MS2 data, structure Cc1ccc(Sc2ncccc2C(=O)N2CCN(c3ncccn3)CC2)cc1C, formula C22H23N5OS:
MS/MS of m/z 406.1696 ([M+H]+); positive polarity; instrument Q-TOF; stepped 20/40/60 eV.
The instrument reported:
(138.002,3%) [C6H4NOS+]
(148.088,4%) [C8H10N3+]
(179.028,5%) [C8H7N2OS+]
(181.089,2%)
(198.038,5%) [C12H8NS+]
(199.046,9%) [C12H9NS+]
(210.092,4%)
(214.069,8%) [C13H12NS+]
(227.041,10%)
(242.065,100%) [C14H12NOS+]
(300.092,8%) [C14H14N5OS+]
(406.171,52%) [C22H24N5OS+]
Collision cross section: 205.8
